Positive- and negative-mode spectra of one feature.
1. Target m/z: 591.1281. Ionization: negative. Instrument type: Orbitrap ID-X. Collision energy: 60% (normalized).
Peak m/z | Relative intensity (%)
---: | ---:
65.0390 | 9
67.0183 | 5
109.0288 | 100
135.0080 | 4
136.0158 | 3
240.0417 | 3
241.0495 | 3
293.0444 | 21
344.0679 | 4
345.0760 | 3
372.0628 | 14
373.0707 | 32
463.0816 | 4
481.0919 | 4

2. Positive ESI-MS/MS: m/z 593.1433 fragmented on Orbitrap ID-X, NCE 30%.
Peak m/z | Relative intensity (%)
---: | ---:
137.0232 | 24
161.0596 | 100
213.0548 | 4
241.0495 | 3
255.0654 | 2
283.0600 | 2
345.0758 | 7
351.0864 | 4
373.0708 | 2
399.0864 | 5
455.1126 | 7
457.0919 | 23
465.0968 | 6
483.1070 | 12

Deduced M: 592.1354 from 591.1281 as [M-H]-; 592.1360 from 593.1433 as [M+H]+.
{"formula": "C34H24O10", "fragments": "from the [M-H]- precursor, 373.0707 C22H13O6-, 372.0628 C22H12O6-, 293.0444 C17H9O5-, 109.0288 C6H5O2-, 65.0390 C5H5-", "name": "Mulberrofuran q", "smiles": "CC12CC(c3ccc(O)cc3O1)C13OC1(c1ccc(O)cc1O)Oc1cc(-c4cc5ccc(O)cc5o4)cc(O)c1C3C2=O"}
